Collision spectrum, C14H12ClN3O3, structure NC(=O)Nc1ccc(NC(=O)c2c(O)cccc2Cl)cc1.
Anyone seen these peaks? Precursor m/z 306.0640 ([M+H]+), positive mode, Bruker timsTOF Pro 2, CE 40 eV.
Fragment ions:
# BIG PEAKS, over 30%
107.061 [C6H7N2+],135.056 [C7H7N2O+],154.990 [C7H4ClO2+]
# MID-SIZE PEAKS, 5 to 30%
92.050 [C6H6N+],99.000 [C5H4Cl+],109.077 [C6H9N2+],152.082 [C7H10N3O+]
# SMALL PEAKS, up to 5%
80.050
